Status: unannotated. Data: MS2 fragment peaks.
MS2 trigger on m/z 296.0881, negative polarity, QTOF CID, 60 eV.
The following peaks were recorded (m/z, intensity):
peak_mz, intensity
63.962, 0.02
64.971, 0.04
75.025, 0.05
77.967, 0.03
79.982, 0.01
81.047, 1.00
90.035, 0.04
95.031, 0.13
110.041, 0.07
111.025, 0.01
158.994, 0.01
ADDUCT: [M-H]-
FORMULA: C13H16FN3O2S
SMILES: Cc1nccn1CCCNS(=O)(=O)c1cccc(F)c1
